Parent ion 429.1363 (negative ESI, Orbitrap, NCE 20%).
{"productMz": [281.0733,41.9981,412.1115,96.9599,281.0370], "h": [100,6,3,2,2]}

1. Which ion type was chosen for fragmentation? [M-H]-
2. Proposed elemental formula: C24H19FN4O3
3. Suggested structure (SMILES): NC(=O)Nc1ccc(CNC(=O)c2ccccc2-c2ncc(-c3ccc(F)cc3)o2)cc1
